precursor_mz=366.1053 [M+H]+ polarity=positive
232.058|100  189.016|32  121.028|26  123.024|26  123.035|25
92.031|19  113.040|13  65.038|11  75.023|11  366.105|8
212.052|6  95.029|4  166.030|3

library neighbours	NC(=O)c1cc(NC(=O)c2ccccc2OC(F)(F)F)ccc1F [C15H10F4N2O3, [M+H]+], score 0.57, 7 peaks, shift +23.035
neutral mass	365.0987
formula	C17H14F3N3O3
smiles	O=C(NCCn1cc(-c2ccco2)cn1)c1ccccc1OC(F)(F)F
instrument	Orbitrap ID-X, MSn scans merged into one pseudo-MS2
collision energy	stepped or merged NCE 20/30/40/60
